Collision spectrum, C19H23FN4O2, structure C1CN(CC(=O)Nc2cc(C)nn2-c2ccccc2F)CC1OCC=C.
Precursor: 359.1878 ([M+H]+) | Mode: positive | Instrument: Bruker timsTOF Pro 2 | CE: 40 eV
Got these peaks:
strong (>30%): 84.0815 140.1076
medium (5-30%): 82.0658 98.0605 154.1233
weak (<5%): 80.0501 146.0980 189.1031 204.0936
